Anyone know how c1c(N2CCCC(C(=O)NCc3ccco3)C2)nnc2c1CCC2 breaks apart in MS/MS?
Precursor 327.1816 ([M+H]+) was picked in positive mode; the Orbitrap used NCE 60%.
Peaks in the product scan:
peak_mz:
42.0338, 53.0384, 67.0540, 81.0332, 94.0648, 137.0707, 148.0866, 172.0867, 174.1025, 202.1339, 212.1183, 230.1290
height:
8, 19, 20, 98, 24, 99, 4, 6, 9, 31, 9, 100
